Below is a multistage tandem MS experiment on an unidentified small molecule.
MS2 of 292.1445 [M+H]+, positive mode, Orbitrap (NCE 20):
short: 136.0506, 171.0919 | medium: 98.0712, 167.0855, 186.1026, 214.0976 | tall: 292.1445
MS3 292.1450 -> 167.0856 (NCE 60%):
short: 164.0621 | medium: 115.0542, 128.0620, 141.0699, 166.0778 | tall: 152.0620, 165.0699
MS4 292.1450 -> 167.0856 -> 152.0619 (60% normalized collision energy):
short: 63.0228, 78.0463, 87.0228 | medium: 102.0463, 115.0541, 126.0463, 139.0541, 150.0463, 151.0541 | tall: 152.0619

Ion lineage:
C18H18N3O+ -(C5H7N3O)-> C13H11+ -(CH3)-> C12H8+
FORMULA	C18H17N3O
SMILES	Cn1cc(NC(=O)C(c2ccccc2)c2ccccc2)cn1
